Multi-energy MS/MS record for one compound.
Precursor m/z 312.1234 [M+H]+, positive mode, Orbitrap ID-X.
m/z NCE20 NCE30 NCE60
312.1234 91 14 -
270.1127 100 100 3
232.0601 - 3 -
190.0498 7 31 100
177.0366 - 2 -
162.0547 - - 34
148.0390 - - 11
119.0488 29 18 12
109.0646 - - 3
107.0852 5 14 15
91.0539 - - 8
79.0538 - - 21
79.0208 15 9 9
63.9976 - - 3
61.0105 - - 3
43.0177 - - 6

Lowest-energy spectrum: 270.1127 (C16H16NO3+) on top. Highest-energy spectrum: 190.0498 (C10H8NO3+) on top.
Major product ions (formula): 270.1127 C16H16NO3+; 190.0498 C10H8NO3+; 162.0547 C9H8NO2+; 148.0390 C8H6NO2+; 119.0488 C8H7O+; 107.0852 C8H11+; 79.0538 C6H7+
Which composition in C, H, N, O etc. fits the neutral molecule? C18H17NO4
SMILES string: CC(=O)Oc1ccc(N2C(=O)C3C4C=CC(CC4)C3C2=O)cc1
